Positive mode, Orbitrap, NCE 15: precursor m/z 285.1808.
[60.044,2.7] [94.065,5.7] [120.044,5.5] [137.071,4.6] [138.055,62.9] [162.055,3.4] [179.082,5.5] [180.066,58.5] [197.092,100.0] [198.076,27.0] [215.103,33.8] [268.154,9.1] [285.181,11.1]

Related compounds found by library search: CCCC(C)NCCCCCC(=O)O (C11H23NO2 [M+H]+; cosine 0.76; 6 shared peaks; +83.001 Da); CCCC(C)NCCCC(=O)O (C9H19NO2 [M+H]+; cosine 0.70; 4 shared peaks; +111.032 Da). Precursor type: [M+H]+. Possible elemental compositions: C14H24N2O4 (-0.3 ppm), C9H25ClN6O2 (+2.7 ppm), C11H25FN2O5 (-4.3 ppm); 6 CHNOPSFCl formulas within 5 ppm. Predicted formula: C14H24N2O4. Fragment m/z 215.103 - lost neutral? C5H10. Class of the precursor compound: Organic acids and derivatives > Carboxylic acids and derivatives > Amino acids, peptides, and analogues. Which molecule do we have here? Oseltamivir acid. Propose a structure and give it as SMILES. CCC(CC)OC1C=C(C(=O)O)CC(N)C1NC(C)=O.
